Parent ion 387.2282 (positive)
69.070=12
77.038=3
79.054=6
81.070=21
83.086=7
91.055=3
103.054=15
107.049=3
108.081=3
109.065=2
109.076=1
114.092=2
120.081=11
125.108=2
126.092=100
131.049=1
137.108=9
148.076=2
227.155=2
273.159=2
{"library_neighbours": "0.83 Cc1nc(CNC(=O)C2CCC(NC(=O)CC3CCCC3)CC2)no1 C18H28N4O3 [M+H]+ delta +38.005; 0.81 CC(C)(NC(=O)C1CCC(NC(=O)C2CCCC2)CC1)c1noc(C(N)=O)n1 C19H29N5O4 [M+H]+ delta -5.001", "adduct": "[M+H]+", "formula": "C22H30N2O4", "diagnostic_ions": "91.055 = benzyl/tropylium; 77.038 = phenyl", "smiles": "O=C(NCC(C(=O)O)c1ccccc1)C1CCC(NC(=O)C2CCCC2)CC1", "name": "3-[(4-cyclopentaneamidocyclohexyl)formamido]-2-phenylpropanoic acid", "instrument": "Bruker timsTOF Pro 2", "collision_energy": "60 eV", "ccs": "195.8"}
